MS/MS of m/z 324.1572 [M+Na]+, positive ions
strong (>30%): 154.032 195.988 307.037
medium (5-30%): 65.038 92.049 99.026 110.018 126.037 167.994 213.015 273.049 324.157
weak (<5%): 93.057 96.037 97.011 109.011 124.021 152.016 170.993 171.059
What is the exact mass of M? 301.1678. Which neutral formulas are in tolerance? C18H23NO3 (+0.6 ppm), C16H25F2NS (+1.3 ppm), C13H26F3NOS (-2.5 ppm); 11 CHNOPSFCl formulas within 5 ppm. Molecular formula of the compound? C18H23NO3. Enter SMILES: CCCCN(CCCC)C(=O)c1cc2ccccc2c(=O)o1. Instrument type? Orbitrap ID-X. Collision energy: stepped or merged NCE 20/30/60.
